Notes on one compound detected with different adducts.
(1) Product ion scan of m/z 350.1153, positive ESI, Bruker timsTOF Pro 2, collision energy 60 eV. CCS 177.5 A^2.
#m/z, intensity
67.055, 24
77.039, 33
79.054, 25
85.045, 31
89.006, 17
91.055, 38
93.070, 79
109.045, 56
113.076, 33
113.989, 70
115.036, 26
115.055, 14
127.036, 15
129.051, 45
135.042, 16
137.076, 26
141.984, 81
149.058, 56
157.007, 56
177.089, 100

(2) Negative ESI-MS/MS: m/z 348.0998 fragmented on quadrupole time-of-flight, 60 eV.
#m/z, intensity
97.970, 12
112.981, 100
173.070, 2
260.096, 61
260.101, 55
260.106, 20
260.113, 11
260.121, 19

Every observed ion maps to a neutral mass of 349.1080 from 350.1153 as [M+H]+; 349.1071 from 348.0998 as [M-H]-.
Give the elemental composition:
C14H18F3N3O2S
What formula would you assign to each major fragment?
from the [M-H]- precursor, 112.981 C3HN2OS-; 97.970 C3NOS-
Structure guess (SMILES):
COc1cnc(NC(=O)N2C3CCC2CC(CC(F)(F)F)C3)s1
